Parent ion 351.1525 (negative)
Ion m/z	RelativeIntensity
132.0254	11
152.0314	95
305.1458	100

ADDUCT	[M+HCOO]-
NEUTRAL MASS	306.1544
CANDIDATE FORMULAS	C17H20F2N2O (-0.2 ppm), C11H22N4O6 (+1.2 ppm), C14H27ClN2OS (+3.4 ppm); 13 CHNOPSFCl formulas within 5 ppm
FORMULA	C17H20F2N2O
FRAGMENTS	305.1458 C17H19F2N2O-; 152.0314 C8H4F2N-; 132.0254 C8H3FN-
RDBE	8
SMILES	CC1(C)CCC(NC(=O)c2cc3c(F)cc(F)cc3[nH]2)CC1
INSTRUMENT	Orbitrap ID-X, MSn scans merged into one pseudo-MS2
COLLISION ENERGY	NCE 15/20/40/60 merged
